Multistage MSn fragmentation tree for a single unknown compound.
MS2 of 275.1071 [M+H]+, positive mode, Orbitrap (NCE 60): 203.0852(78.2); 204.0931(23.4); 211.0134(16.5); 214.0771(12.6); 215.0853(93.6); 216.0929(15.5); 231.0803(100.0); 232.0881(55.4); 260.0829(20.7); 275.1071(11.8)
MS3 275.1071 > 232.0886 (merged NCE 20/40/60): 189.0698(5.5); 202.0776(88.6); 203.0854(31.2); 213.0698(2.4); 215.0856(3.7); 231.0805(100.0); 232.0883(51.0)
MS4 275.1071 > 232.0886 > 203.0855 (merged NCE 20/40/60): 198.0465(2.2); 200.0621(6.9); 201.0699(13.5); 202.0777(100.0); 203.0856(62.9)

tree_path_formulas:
C19H15O2+ -(C2H3O)-> C17H12O+ -(CHO)-> C16H11+
{"formula": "C19H14O2", "smiles": "C=C=CC(=O)c1ccccc1C#Cc1ccc(OC)cc1"}
